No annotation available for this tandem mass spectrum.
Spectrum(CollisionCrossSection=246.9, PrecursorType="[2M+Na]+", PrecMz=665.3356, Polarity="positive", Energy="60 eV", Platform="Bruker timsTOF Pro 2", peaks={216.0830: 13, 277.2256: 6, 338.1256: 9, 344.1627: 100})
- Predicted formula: C21H23NO2
- Connectivity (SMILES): COc1ccccc1C1CC1C(=O)NCC1CCc2ccccc21
